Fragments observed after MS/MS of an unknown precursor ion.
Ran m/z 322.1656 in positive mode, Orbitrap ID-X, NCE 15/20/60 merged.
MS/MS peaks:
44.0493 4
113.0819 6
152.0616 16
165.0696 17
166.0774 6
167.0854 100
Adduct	[M+H]+
Formula	C18H19N5O
Smiles	O=C(NCCn1nccn1)NC(c1ccccc1)c1ccccc1
